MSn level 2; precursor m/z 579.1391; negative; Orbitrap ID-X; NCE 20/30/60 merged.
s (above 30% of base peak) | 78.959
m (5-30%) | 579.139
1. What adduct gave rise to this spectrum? [M-H]-
2. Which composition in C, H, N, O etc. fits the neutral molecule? C23H26FN6O9P
3. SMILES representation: COc1cc(Nc2ncc(F)c(Nc3ccc4c(n3)N(COP(=O)(O)O)C(=O)C(C)(C)O4)n2)cc(OC)c1OC
4. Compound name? Fostamatinib
